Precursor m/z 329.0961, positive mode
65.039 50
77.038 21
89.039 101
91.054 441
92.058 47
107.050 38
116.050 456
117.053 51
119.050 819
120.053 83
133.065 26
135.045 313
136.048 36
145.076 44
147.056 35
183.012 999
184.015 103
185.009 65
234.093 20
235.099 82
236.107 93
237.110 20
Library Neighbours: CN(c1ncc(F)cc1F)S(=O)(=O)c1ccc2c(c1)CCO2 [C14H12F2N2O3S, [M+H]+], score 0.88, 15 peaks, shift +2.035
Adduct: [M+H]+
Neutral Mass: 328.0882
Candidate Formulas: C17H16N2O3S (+2.0 ppm), C9H17F5N2O3S (+2.5 ppm), C14H15ClF2N4O (-4.3 ppm), C11H18ClF5O3 (+7.2 ppm); 79 CHNOPSFCl formulas within 10 ppm
Formula: C17H16N2O3S
Precursor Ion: C17H17N2O3S+
Fragments: 183.012 C8H7O3S+; 119.050 C8H7O+; 116.050 C8H6N+; 91.054 C7H7+; 89.039 C7H5+
Groups: nitrile, sulfonamide, benzene ring
Smiles: CN(Cc1cccc(C#N)c1)S(=O)(=O)c1ccc2c(c1)CCO2
Instrument: Bruker timsTOF Pro 2
Collision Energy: 20/40/60 eV combined
Ccs: 171.6
